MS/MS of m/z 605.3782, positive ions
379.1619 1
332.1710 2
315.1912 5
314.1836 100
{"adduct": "[2M+Na]+", "formula": "C16H25N3O2", "rdbe": "6", "instrument": "Bruker timsTOF Pro 2", "collision_energy": "20/40/60 eV combined", "ccs": "237.1"}
